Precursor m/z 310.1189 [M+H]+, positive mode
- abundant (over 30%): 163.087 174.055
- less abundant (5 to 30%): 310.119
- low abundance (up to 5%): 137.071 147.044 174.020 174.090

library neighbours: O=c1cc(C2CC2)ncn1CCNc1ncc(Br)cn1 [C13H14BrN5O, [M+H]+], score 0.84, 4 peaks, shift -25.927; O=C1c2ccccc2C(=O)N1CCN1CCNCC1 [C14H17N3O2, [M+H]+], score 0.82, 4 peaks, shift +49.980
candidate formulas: C17H15N3O3 (+0.9 ppm), C10H15N9OS (-1.3 ppm), C12H18F3N3OS (-2.1 ppm); 19 CHNOPSFCl formulas within 5 ppm
formula: C17H15N3O3
smiles: O=C1c2ccccc2C(=O)N1CCn1nc(C2CC2)ccc1=O
instrument: Orbitrap ID-X
collision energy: 30% (normalized)
